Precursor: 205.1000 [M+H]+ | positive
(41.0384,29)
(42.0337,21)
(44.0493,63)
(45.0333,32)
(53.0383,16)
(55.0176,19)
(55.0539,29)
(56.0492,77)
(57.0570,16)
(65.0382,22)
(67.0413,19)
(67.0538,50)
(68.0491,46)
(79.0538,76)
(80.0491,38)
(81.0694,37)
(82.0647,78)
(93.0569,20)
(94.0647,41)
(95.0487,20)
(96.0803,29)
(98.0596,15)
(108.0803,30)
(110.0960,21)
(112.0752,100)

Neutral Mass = 204.0932
Candidate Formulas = C8H16N2O2S (-2.6 ppm), C6H10F2N6 (-3.8 ppm), C10H17ClO2 (+5.0 ppm); 4 CHNOPSFCl formulas within 5 ppm
Formula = C8H16N2O2S
Fragments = 112.0752 C6H10NO+, 82.0647 C5H8N+, 79.0538 C6H7+, 56.0492 C3H6N+, 44.0493 C2H6N+
Smiles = C1CS(=N)(=O)CCC12CNCCO2
Instrument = Orbitrap ID-X
Collision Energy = NCE 60%
